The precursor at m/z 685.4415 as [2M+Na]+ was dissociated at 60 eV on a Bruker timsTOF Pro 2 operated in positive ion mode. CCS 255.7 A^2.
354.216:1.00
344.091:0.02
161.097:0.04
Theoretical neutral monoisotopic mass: 331.2260. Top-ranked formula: C19H29N3O2. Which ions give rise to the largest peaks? 354.216 C19H29N3NaO2+, 161.097 C11H13O+. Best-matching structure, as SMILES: CCN(C(=O)N1CCCC(CNC(=O)c2ccccc2)C1)C(C)C.
